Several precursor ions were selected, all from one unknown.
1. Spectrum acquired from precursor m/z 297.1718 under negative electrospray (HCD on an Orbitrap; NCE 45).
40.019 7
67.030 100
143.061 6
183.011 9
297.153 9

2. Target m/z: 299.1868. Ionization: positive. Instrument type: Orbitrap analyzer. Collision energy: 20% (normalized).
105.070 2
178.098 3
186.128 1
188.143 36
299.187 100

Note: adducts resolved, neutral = 298.1791 from 297.1718 as [M-H]-, 298.1795 from 299.1868 as [M+H]+.
- Formula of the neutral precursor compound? C17H22N4O
- Give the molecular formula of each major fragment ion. from the [M+H]+ precursor, 188.143 C13H18N+
- Structure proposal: O=C(NC1CCN(CCc2ccccc2)CC1)c1ccn[nH]1
